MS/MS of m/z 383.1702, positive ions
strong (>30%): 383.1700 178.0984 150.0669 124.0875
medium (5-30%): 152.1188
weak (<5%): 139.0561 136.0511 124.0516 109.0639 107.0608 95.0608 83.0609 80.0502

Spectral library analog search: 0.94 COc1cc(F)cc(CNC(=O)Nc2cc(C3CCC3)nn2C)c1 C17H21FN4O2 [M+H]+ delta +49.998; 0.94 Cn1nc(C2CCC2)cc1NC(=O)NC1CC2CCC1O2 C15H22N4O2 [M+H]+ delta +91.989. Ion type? [M+H]+. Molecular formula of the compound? C18H21F3N4O2. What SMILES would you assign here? COc1ccc(C(NC(=O)Nc2cc(C3CCC3)nn2C)C(F)F)cc1F. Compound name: 3-(3-cyclobutyl-1-methyl-1H-pyrazol-5-yl)-1-[2,2-difluoro-1-(3-fluoro-4-methoxyphenyl)ethyl]urea. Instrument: Bruker timsTOF Pro 2. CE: 20/40/60 eV combined. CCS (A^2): 195.9.
